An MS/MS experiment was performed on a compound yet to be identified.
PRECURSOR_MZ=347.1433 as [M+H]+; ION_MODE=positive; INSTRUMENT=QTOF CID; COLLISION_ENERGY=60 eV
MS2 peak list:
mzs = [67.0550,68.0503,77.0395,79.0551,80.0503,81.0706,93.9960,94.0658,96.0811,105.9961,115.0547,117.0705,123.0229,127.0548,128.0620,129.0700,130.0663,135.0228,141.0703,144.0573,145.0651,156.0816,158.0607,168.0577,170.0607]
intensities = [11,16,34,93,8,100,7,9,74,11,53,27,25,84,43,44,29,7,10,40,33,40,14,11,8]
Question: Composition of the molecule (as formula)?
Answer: C18H22N2O3S
Question: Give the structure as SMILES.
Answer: O=S(=O)(NCCOc1cccc2ccccc12)N1CC2CCC1C2
